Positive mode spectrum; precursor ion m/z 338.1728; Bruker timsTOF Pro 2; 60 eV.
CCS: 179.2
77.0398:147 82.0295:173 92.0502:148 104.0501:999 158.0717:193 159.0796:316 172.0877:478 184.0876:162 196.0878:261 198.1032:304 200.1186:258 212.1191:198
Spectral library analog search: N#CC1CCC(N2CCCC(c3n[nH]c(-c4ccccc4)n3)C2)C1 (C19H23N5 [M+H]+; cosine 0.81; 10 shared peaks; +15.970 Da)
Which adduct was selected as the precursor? [M+H]+
Neutral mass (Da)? 337.1651
Give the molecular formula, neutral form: C17H19N7O
What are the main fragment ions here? 212.1191 C13H14N3+, 200.1186 C12H14N3+, 198.1032 C12H12N3+, 196.0878 C12H10N3+, 172.0877 C10H10N3+
Indicative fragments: 77.0398 = phenyl
Translate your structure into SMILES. Cn1nncc1C(=O)N1CCCC(c2nc(-c3ccccc3)n[nH]2)C1
